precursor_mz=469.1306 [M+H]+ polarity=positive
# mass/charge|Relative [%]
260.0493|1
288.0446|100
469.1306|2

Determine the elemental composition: C21H17F5N4O3. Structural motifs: benzene ring; pyridine; pyrimidine; trifluoromethyl; aryl fluoride. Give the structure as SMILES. CN1CCCn2c1cc(OCc1cc(F)c(Oc3ccc(C(F)(F)F)nc3)c(F)c1)nc2=O. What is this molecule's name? Lp-PLA2-IN-1. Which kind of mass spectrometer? Orbitrap ID-X. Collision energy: NCE 30.
